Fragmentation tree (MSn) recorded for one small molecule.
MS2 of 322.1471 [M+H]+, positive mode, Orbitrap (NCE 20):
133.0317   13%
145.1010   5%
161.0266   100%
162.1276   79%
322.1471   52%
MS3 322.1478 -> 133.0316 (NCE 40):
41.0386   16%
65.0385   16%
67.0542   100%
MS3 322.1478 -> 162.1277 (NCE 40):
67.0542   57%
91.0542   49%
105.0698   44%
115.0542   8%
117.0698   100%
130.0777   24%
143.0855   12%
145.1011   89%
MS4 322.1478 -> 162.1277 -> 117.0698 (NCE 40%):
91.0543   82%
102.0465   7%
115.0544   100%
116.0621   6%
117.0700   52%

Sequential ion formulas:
C17H24NO3S+ -(C12H15NO)-> C5H9O2S+
C17H24NO3S+ -(C6H8O3S)-> C11H16N+ -(C2H7N)-> C9H9+
1. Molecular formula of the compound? C17H23NO3S
2. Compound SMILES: CC1(C)c2ccccc2CCN1C(=O)C1CCS(=O)(=O)CC1
